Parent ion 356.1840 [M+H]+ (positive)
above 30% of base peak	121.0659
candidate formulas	C15H34NO2PS2 (-0.4 ppm), C15H30ClNO6 (+1.6 ppm), C17H21N7O2 (+3.0 ppm), C16H31ClFNO2S (+5.4 ppm), C15H31Cl2N3O2 (-7.3 ppm); 46 CHNOPSFCl formulas within 10 ppm
formula	C17H21N7O2
fragments	121.0659 C8H9O+
smiles	CCCC(NC(=O)c1cnn(Cc2ccc(OC)cc2)c1)c1nnn[nH]1
instrument	Bruker timsTOF Pro 2
collision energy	40 eV
ccs	193.2
